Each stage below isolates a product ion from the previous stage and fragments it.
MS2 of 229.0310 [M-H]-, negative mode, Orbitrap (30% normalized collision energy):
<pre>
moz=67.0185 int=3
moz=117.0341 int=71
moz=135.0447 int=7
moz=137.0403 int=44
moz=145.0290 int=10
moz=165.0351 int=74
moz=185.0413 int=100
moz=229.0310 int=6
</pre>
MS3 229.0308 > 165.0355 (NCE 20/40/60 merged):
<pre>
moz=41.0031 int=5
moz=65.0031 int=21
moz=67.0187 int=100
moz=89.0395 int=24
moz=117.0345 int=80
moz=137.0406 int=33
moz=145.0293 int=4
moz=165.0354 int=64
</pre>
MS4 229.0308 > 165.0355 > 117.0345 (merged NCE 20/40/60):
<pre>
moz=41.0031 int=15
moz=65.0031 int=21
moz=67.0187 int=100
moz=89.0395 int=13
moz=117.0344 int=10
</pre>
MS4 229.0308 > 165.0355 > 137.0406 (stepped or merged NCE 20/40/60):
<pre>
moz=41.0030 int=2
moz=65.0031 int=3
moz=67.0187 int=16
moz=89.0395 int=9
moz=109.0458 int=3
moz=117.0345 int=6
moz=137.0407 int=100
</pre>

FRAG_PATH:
C10H7F2O4- -(CHFO2)-> C9H6FO2- -(CHFO)-> C8H5O-
C10H7F2O4- -(CHFO2)-> C9H6FO2- -(CO)-> C8H6FO-
What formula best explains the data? C10H8F2O4. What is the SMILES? O=C(O)C1Cc2ccc(OC(F)F)cc2O1.
